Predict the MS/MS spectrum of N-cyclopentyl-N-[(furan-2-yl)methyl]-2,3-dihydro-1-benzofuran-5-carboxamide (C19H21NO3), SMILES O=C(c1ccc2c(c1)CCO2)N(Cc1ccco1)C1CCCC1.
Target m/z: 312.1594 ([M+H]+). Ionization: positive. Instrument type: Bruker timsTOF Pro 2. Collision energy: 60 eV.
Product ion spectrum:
strong (>30%): 81.034 [C5H5O+] 91.054 [C7H7+] 147.045 [C9H7O2+]
medium (5-30%): 119.050 [C8H7O+]
weak (<5%): 65.039 [C5H5+] 146.061 [C9H8NO+]
CCS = 173.7
